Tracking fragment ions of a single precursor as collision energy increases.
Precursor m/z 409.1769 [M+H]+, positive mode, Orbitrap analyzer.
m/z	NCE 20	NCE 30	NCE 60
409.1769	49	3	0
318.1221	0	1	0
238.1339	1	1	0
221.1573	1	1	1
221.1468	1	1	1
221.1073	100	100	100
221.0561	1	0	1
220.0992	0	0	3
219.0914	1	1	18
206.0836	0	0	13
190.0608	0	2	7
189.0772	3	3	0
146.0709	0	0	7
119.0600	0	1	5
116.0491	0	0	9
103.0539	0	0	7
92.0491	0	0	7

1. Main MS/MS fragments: 221.1073 C15H13N2+; 219.0914 C15H11N2+
2. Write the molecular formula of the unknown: C24H20N6O
3. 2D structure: O=C(NC(Cc1ccccc1)c1nc2ccccc2[nH]1)c1cc(-c2ccccn2)n[nH]1
